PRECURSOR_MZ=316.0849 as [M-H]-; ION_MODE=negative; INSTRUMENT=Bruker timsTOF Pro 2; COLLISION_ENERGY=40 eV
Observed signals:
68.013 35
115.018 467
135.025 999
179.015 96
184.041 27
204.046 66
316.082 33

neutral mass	317.0924
fragments	135.025 C8H4FO-; 115.018 C8H3O-; 68.013 C3H2NO-
formula	C14H12FN5O3
smiles	O=C(c1ccc(F)c2occc12)N1CCOCC1c1nnn[nH]1
